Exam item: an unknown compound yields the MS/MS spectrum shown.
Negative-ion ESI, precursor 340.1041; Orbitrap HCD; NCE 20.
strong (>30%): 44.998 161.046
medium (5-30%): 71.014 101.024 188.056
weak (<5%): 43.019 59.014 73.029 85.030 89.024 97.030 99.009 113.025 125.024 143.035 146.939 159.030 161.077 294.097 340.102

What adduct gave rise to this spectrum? [M+HCOO]-
Predicted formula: C14H17NO6
Predicted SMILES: N#CC(OC1OC(CO)C(O)C(O)C1O)c1ccccc1
Annotated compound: Prulaurasin
